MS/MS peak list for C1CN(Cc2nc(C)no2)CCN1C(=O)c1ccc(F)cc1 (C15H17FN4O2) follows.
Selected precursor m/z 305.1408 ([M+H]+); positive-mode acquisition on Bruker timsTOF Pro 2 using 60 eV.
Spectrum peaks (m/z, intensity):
74.0154: 5; 75.0231: 10; 95.0294: 99; 123.0244: 100
Ion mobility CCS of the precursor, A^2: 175.4
